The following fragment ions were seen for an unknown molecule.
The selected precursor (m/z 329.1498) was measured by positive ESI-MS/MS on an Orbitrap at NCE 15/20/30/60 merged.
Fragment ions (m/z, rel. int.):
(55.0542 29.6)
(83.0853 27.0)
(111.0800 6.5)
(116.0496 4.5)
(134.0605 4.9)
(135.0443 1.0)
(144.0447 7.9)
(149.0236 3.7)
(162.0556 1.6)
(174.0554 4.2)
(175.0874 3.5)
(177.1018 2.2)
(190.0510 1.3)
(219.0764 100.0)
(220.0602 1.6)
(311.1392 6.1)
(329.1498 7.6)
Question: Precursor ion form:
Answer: [M+H]+
Question: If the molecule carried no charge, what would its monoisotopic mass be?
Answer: 328.1423
Question: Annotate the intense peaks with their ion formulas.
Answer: 219.0764 C11H11N2O3+; 144.0447 C9H6NO+; 111.0800 C7H11O+; 83.0853 C6H11+; 55.0542 C4H7+
Question: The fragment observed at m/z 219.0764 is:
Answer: C11H11N2O3+
Question: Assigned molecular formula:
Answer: C18H20N2O4
Question: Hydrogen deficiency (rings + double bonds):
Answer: 10
Question: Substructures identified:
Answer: amide, benzene ring
Question: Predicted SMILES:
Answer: O=C(CC1CCCC1)NCc1cc(-c2ccc3c(c2)OCO3)on1
